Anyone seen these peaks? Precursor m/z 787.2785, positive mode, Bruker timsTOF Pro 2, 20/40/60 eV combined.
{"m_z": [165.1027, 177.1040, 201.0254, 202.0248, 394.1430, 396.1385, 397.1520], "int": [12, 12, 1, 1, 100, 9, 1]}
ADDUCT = [2M+H]+
FORMULA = C18H23N3O5S
FRAGMENTS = 394.1430 C18H24N3O5S+, 165.1027 C9H13N2O+
SMILES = COc1ccc(S(=O)(=O)NCc2ccc(N3CCOCC3)nc2)cc1OC
